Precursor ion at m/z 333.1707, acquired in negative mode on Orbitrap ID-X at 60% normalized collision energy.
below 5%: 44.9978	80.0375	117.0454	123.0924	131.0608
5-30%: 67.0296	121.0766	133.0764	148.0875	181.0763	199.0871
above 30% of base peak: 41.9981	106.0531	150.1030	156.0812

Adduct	[M-H]-
Formula	C20H22N4O
Smiles	O=C(c1ccc(Cc2ccccc2)[nH]1)N1CCCCC1c1ncc[nH]1
